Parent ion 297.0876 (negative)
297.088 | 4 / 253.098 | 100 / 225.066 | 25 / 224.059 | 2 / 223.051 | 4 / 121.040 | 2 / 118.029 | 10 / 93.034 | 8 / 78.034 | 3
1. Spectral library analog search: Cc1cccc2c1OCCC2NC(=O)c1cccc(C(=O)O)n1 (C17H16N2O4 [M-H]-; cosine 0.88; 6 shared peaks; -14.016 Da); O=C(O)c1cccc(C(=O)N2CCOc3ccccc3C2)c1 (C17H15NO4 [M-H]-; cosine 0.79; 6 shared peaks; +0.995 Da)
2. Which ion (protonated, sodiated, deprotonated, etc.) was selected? [M-H]-
3. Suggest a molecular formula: C16H14N2O4
4. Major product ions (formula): 253.098 C15H13N2O2-; 225.066 C13H9N2O2-; 118.029 C7H4NO-
5. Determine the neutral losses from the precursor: CO2 (carbon dioxide) to 253.098
6. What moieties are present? carboxylic acid; amide; benzene ring; pyridine
7. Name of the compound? 5-[(3,4-dihydro-2H-1-benzopyran-4-yl)carbamoyl]pyridine-2-carboxylic acid
8. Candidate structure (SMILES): O=C(NC1CCOc2ccccc21)c1ccc(C(=O)O)nc1
9. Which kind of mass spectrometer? Bruker timsTOF Pro 2
10. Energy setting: 20/40/60 eV combined
11. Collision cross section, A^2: 191.0
